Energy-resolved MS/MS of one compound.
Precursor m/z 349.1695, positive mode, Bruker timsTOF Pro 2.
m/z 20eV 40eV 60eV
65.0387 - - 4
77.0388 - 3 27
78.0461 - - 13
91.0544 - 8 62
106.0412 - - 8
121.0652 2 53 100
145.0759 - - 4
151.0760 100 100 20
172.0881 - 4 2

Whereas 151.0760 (C9H11O2+) is the most intense fragment under gentle conditions, 121.0652 (C8H9O+) prevails under harsh ones.
ADDUCT	[M+H]+
FRAGMENTS	151.0760 C9H11O2+; 121.0652 C8H9O+; 91.0544 C7H7+; 78.0461 C6H6+; 77.0388 C6H5+
FORMULA	C17H24N4O2S
SMILES	COc1ccc(CN2CCCN(c3nc(C)ns3)CC2)c(OC)c1
NAME	1-[(2,4-dimethoxyphenyl)methyl]-4-(3-methyl-1,2,4-thiadiazol-5-yl)-1,4-diazepane
